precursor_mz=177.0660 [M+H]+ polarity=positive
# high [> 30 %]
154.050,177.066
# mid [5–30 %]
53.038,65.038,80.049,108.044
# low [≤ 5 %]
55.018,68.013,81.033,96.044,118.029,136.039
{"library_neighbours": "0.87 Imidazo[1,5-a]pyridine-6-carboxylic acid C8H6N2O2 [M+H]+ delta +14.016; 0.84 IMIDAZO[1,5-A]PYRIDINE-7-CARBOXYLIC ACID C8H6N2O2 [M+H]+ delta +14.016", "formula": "C9H8N2O2", "groups": "carboxylic acid, pyridine, imidazole", "smiles": "Cc1ncc2ccc(C(=O)O)cn12", "instrument": "Orbitrap ID-X", "collision_energy": "merged NCE 20/45/60"}
